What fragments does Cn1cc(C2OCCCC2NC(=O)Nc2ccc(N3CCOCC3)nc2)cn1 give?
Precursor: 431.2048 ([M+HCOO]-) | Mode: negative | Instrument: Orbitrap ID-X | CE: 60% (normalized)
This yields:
44.9977:38 107.0483:3[C5H5N3-] 120.0562:10[C6H6N3-] 132.0561:31[C7H6N3-] 133.0639:14[C7H7N3-] 134.0718:14[C7H8N3-] 178.0979:100[C9H12N3O-]
